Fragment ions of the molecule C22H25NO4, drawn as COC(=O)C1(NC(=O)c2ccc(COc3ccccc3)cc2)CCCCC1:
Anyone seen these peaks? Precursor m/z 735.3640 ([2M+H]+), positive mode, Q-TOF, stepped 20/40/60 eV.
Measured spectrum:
66.016	4
308.162	21	C20H22NO2+
336.155	30
368.181	100
